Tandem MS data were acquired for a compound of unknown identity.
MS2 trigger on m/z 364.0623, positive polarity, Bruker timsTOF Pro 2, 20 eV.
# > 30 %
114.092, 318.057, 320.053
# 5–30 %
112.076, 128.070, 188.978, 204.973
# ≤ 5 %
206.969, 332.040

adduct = [M+H]+
formula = C14H18ClNO6S
groups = carboxylic acid; methoxy; sulfonamide; benzene ring; pyrrolidine; aryl chloride
smiles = COCC1(C(=O)O)CCCN1S(=O)(=O)c1ccc(Cl)cc1OC
